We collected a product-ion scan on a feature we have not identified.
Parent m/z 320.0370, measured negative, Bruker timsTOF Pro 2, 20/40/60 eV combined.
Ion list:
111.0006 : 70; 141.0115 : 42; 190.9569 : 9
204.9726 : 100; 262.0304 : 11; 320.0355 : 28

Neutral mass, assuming [M-H]-: 320.0370 + 1.0073 = 321.0443 Da.
Filtering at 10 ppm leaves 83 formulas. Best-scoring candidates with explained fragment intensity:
C9H10F2N5O4P +1.3 ppm, 100%
C12H14Cl2FN3O2 -1.4 ppm, 100%
C12H16ClNO5S +1.6 ppm, 100%
C11H16NO6PS +2.1 ppm, 100%
C6H11F4N7S2 -3.3 ppm, 100%
Tie-break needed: C12H16ClNO5S = C6H11F4N7S2 on fragment coverage. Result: C12H16ClNO5S (+1.6 ppm, RDBE 5).
Main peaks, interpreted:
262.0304 C10H13ClNO3S-, loss of C2H2O2
204.9726 C7H6ClO3S-, loss of C5H9NO2
190.9569 C6H4ClO3S-, loss of C6H11NO2
141.0115 C7H6ClO-, loss of C5H9NO4S
111.0006 C6H4Cl-, loss of C6H11NO5S
Match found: C12H16ClNO5S / O=S(=O)(c1cc(Cl)ccc1OC)N(CCC)CC(=O)O
